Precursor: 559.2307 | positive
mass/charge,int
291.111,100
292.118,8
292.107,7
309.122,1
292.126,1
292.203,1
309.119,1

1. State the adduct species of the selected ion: [2M+Na]+
2. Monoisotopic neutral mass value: 268.1212
3. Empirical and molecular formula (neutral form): C16H16N2O2
4. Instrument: Bruker timsTOF Pro 2
5. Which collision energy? 20 eV
6. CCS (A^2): 236.6
